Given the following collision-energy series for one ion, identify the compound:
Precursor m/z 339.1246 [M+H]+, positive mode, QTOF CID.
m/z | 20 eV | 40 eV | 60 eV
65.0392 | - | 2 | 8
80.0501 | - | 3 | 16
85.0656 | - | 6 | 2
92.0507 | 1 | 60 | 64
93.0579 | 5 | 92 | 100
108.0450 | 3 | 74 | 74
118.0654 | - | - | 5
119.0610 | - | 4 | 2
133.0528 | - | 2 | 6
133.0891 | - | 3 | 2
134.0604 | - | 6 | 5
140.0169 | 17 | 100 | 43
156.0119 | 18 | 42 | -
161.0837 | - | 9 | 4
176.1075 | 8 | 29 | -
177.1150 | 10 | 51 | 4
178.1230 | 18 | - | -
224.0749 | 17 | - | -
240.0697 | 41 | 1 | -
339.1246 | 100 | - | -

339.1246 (C13H19N6O3S+) rules the low-energy spectrum, and 93.0579 (C6H7N+) rules the high-energy one.
Formula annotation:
C13H18N6O3S
Proposed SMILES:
CC(C)CC(=O)Nc1ccc(S(=O)(=O)Nc2nnn(C)n2)cc1
